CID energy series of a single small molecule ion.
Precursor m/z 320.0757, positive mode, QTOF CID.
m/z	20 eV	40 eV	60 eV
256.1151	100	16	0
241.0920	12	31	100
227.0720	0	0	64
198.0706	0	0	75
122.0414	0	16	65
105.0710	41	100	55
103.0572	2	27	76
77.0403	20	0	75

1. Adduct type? [M+H-NH3]+
2. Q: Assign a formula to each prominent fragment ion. 122.0414 C7H5FN+
3. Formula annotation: C16H17FN2O3S
4. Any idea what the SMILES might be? Cc1ccc(C)c(S(=O)(=O)N(C)c2c(F)cccc2C(N)=O)c1
